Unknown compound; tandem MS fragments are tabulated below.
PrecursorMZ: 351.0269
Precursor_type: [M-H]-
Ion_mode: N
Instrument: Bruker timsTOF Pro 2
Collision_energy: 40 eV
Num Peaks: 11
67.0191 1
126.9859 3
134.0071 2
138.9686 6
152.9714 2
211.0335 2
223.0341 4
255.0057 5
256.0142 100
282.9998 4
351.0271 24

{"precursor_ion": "C18H11N2O2S2-", "formula": "C18H12N2O2S2", "rdbe": "14", "groups": "amide, benzene ring, furan, thiophene, thiazole", "smiles": "O=C(Nc1sc(-c2ccccc2)nc1-c1cccs1)c1ccco1", "name": "N-[2-phenyl-4-(thiophen-2-yl)-1,3-thiazol-5-yl]furan-2-carboxamide"}
